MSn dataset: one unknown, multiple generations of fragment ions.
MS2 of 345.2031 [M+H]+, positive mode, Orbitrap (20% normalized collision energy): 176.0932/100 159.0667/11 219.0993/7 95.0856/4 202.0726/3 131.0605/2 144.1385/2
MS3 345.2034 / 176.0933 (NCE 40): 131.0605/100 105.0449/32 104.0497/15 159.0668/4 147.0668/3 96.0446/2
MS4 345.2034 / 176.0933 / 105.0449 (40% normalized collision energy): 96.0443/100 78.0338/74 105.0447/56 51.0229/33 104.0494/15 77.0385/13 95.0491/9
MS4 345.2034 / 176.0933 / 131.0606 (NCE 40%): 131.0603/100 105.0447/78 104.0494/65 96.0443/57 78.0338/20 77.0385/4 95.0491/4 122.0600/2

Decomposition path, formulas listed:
C17H25N6O2+, minus C9H15NO2 gives C8H10N5+, minus C2H5N3 gives C6H5N2+
C17H25N6O2+, minus C9H15NO2 gives C8H10N5+, minus H3N3 gives C8H7N2+
- Proposed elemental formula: C17H24N6O2
- Enter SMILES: C(COC)C1(NC(=O)NCc2nc(-c3ccccn3)n[nH]2)CCCC1
